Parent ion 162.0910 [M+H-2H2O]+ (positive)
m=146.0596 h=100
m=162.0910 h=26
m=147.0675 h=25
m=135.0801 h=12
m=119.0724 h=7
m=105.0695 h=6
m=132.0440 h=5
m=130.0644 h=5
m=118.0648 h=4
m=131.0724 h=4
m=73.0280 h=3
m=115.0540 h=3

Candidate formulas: C8H17F2NS (-0.6 ppm), C10H15NO3 (-1.7 ppm), C5H16ClN5O (+2.6 ppm)
Which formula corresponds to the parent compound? C10H15NO3
Give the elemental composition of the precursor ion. C10H12NO+
Identify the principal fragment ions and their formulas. 147.0675 C9H9NO+, 146.0596 C9H8NO+, 135.0801 C9H11O+, 119.0724 C8H9N+, 105.0695 C8H9+
Canonical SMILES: O=C(O)C1CC(=O)N(C2CCCC2)C1
Name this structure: 1-cyclopentyl-5-oxopyrrolidine-3-carboxylic acid
Instrument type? Orbitrap ID-X
Collision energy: 45% (normalized)
